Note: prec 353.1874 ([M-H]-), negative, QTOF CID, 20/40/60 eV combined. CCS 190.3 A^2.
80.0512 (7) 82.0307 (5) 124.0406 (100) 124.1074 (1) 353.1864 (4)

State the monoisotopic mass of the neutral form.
354.1943
Empirical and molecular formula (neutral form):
C21H26N2O3
Connectivity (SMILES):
Cc1ccc(C2CCCCN2C(=O)CCn2c(C)cc(O)cc2=O)cc1
